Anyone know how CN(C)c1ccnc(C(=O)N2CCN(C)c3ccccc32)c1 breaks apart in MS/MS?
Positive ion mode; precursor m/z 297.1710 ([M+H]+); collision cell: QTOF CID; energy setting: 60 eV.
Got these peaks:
over 30%: 79.0418, 92.0497, 94.0651, 106.0527, 121.0762, 133.0762, 147.0916, 148.0994
